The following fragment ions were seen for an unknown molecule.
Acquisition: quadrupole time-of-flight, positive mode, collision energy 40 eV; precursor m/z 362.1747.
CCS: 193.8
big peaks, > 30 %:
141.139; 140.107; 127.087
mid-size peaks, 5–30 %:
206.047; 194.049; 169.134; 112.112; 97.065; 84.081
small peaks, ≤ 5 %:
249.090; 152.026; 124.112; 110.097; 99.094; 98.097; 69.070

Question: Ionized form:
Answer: [M+H]+
Question: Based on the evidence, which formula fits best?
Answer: C18H24ClN5O
Question: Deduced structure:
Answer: CCCC1(C)C(=O)NCCN1Cc1nnc(-c2ccc(Cl)cc2)n1C
